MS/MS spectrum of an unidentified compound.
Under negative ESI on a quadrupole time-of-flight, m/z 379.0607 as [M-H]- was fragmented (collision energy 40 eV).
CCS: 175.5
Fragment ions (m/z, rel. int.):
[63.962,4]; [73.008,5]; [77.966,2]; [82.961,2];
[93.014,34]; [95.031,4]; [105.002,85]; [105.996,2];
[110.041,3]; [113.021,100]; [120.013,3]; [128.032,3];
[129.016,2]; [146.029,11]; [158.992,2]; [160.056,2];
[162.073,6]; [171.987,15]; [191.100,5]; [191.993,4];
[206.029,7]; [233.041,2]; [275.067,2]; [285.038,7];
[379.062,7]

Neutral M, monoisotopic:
380.0676
Precursor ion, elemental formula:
C14H17F2N2O4S2-
What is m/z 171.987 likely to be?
C6H3FNO2S-
Proposed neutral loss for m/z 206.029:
C4H9F2NO2S
Neutral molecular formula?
C14H18F2N2O4S2
Structure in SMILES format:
c1(F)cccc(F)c1S(=O)(=O)NC1CCCN(S(=O)(=O)C2CC2)C1
Molecule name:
N-[(3R)-1-(cyclopropanesulfonyl)piperidin-3-yl]-2,6-difluorobenzene-1-sulfonamide
